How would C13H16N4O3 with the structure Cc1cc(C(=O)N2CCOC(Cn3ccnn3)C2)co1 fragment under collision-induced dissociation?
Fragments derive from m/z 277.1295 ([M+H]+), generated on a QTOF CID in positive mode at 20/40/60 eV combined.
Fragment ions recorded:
strong (>30%): 109.029 [C6H5O2+]
medium (5-30%): 81.034 [C5H5O+] 208.097 [C11H14NO3+] 277.130 [C13H17N4O3+]
weak (<5%): 152.071 [C8H10NO2+] 153.055 [C8H9O3+] 249.124
